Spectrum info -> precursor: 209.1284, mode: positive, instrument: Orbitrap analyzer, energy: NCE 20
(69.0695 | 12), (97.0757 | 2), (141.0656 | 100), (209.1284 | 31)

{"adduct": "[M+H]+", "formula": "C11H16N2O2", "precursor_ion": "C11H17N2O2+", "fragments": "141.0656 C6H9N2O2+, 69.0695 C5H9+", "smiles": "CCc1c(C(=O)O)cnn1C1CCCC1"}
